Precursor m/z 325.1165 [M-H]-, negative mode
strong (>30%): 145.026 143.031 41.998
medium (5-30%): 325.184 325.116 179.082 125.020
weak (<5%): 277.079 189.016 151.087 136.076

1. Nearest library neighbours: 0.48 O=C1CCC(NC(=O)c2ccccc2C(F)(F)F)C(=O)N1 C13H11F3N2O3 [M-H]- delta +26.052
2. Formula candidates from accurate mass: C16H17F3N2O2 (-1.3 ppm), C17H21F2O2P (-2.9 ppm), C8H20Cl2N10 (-3.6 ppm); 31 CHNOPSFCl formulas within 5 ppm
3. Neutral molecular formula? C16H17F3N2O2
4. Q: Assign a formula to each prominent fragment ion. 179.082 C9H11N2O2-, 145.026 C7H4F3-, 125.020 C7H3F2-, 41.998 CNO-
5. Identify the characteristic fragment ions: 41.998 = cyanate
6. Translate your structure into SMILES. O=C1CCC(NC(=O)c2cccc(C(F)F)c2F)C2(CCC2)N1
7. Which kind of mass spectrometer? Orbitrap ID-X
8. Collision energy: NCE 30%
